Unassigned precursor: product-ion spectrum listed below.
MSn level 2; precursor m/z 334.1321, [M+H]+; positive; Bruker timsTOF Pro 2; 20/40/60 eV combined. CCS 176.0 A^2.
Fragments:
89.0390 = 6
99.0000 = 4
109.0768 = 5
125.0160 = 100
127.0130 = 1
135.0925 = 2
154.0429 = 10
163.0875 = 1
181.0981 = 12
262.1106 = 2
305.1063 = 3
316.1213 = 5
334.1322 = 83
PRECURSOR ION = C17H21ClN3O2+
DIAGNOSTIC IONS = 125.0160 = chlorobenzyl
FORMULA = C17H20ClN3O2
SMILES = Cc1c(C2CN(Cc3ccccc3Cl)CC2C(=O)O)cnn1C
NAME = (3R,4S)-1-[(2-chlorophenyl)methyl]-4-(1,5-dimethyl-1H-pyrazol-4-yl)pyrrolidine-3-carboxylic acid
